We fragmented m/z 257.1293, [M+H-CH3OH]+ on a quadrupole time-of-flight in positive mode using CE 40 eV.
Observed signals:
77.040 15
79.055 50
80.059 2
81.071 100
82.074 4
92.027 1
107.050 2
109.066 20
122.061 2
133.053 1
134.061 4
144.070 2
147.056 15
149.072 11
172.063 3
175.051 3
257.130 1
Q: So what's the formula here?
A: C16H20N2O3
Q: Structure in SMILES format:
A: COc1ccc(-c2noc(C3(OC)CCCCC3)n2)cc1
